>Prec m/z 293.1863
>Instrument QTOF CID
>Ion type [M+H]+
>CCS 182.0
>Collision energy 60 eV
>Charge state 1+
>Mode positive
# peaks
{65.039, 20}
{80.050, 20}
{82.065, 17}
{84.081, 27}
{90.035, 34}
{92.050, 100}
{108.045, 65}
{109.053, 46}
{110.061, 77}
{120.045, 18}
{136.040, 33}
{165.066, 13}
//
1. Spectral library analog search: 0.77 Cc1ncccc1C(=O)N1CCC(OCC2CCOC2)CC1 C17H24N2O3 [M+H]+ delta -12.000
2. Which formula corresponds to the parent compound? C16H24N2O3
3. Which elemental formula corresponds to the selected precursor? C16H25N2O3+
4. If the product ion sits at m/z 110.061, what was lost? C10H17NO2
5. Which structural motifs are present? amide, pyridine, piperidine
6. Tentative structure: Cc1cc(C(=O)N2CCC(OC(C)(C)C)CC2)cc(O)n1
